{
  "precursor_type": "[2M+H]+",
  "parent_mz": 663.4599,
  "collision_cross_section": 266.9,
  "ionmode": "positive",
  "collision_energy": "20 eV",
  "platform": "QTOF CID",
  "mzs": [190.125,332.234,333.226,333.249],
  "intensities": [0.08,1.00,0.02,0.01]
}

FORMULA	C19H29N3O2
FRAGMENTS	332.234 C19H30N3O2+
NAME	4-[ethyl(propan-2-yl)amino]-N-[1-(2-oxopyrrolidin-1-yl)propan-2-yl]benzamide
SMILES	CCN(c1ccc(C(=O)NC(C)CN2CCCC2=O)cc1)C(C)C
